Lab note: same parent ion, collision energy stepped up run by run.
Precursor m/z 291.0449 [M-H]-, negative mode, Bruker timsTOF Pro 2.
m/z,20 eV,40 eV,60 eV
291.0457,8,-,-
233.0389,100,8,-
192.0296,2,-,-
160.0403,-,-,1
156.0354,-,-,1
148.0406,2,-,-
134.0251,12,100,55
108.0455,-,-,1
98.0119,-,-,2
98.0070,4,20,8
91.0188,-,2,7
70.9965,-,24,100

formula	C13H12N2O4S
smiles	Cc1ncsc1C(=O)Nc1cccc(OCC(=O)O)c1
